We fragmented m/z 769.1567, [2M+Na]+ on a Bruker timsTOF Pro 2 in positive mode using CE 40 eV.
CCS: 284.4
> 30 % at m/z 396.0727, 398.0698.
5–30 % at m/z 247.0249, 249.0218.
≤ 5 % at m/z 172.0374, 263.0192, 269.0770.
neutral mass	373.0829
formula	C18H16ClN3O4
rdbe	12
groups	amide, methoxy, benzene ring, aryl chloride
smiles	COc1ccc(-c2nonc2NC(=O)C(C)Oc2ccccc2Cl)cc1
